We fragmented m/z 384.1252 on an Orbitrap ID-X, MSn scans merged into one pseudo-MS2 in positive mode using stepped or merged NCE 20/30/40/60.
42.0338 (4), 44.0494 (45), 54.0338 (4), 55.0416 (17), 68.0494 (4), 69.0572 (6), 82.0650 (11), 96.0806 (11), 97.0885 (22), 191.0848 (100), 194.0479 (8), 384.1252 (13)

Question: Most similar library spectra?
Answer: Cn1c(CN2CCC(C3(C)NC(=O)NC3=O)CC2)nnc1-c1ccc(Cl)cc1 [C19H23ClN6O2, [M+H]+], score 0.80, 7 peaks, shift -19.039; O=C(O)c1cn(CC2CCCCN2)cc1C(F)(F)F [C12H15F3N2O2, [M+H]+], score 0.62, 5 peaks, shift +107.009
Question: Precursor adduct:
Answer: [M+H]+
Question: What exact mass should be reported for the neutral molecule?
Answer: 383.1183
Question: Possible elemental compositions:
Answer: C22H14FN5O (-0.8 ppm), C16H22ClN5O2S (-0.9 ppm), C13H25N3O6S2 (-1.4 ppm), C14H16ClF2N9 (-1.6 ppm), C13H17N7O7 (-2.7 ppm); 62 CHNOPSFCl formulas within 5 ppm
Question: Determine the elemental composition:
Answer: C16H22ClN5O2S
Question: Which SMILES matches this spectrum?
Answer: CNS(=O)(=O)C1CCN(Cc2nnc(-c3ccc(Cl)cc3)n2C)CC1
